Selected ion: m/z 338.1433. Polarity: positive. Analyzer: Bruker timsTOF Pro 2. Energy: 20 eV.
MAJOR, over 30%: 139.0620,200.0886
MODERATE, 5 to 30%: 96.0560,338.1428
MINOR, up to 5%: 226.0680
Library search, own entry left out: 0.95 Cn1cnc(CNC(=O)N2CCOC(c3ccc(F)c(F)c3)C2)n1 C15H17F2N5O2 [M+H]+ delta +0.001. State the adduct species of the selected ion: [M+H]+. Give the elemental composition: C15H17F2N5O2. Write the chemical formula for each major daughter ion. 200.0886 C10H12F2NO+; 139.0620 C5H7N4O+; 96.0560 C4H6N3+. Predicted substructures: urea, benzene ring, morpholine, aryl fluoride. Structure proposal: C1COC(c2ccc(F)c(F)c2)CN1C(=O)NCc1ncnn1C.
